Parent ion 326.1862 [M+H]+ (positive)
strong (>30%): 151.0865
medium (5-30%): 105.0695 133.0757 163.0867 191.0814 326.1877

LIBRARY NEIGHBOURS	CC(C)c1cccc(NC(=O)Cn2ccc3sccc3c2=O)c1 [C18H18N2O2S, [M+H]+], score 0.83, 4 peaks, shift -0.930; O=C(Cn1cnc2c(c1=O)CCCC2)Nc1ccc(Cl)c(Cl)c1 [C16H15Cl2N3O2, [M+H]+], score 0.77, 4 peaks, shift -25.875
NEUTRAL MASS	325.1790
FORMULA	C19H23N3O2
FRAGMENTS	191.0814 C10H11N2O2+, 163.0867 C9H11N2O+, 151.0865 C8H11N2O+, 133.0757 C8H9N2+, 105.0695 C8H9+
SMILES	O=C(Cn1cnc2c(c1=O)CCCC2)NCCCc1ccccc1
INSTRUMENT	Orbitrap ID-X
COLLISION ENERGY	NCE 45%
